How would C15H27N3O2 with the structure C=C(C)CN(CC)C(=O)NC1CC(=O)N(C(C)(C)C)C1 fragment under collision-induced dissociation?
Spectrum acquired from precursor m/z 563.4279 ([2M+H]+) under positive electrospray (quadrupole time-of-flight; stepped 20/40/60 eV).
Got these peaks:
strong (>30%): 226.154 [C11H20N3O2+] 282.219 [C15H28N3O2+]
medium (5-30%): 84.044 [C4H6NO+] 100.112 [C6H14N+] 126.091 [C7H12NO+] 140.107 [C8H14NO+] 143.117 [C7H15N2O+]
Collision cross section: 243.1
